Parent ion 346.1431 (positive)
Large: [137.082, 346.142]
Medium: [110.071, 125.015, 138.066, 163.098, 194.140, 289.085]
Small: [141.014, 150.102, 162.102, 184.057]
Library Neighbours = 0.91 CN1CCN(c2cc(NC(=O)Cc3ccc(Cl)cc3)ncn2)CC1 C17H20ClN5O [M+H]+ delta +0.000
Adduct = [M+H]+
Formula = C22H19NO3
Smiles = O=C(c1ccccc1)c1ccccc1C(=O)Nc1ccccc1OCC
Instrument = Orbitrap ID-X
Collision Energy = NCE 20/45/60 merged
